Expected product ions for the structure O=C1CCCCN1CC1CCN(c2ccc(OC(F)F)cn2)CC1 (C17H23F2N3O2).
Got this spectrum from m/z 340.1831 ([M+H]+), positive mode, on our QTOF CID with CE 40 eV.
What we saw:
m/z = 241.116 | h = 999 | assignment = C12H15F2N2O+
m/z = 173.053 | h = 307 | assignment = C7H7F2N2O+
m/z = 84.081 | h = 305 | assignment = C5H10N+
m/z = 112.076 | h = 274 | assignment = C6H10NO+
m/z = 180.139 | h = 148
m/z = 340.183 | h = 117 | assignment = C17H24F2N3O2+
m/z = 195.150 | h = 70 | assignment = C11H19N2O+
m/z = 187.068 | h = 65 | assignment = C8H9F2N2O+
CCS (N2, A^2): 175.3
